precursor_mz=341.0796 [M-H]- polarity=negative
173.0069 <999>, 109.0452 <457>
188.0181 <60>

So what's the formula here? C15H19FN2O2S2
Propose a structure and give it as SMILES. c1cscc1C(CNS(=O)(=O)c1ccc(F)c(C)c1)N(C)C
Instrument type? Orbitrap ID-X
CE: NCE 60
